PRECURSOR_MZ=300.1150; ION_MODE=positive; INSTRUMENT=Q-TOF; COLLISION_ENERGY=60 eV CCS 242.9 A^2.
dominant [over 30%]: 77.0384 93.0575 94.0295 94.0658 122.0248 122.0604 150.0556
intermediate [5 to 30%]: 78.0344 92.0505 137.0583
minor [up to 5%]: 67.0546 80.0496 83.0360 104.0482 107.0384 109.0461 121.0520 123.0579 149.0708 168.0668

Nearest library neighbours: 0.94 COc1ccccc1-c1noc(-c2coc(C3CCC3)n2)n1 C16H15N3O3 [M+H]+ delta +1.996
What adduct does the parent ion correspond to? [M+H]+
Q: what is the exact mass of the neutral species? 299.1070
Top-ranked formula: C16H14FN3O2
Diagnostic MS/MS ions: 109.0461 = fluorobenzyl, 77.0384 = phenyl
Propose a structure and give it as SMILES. Cc1ccc(-c2noc(-c3coc(C4CCC4)n3)n2)cc1F
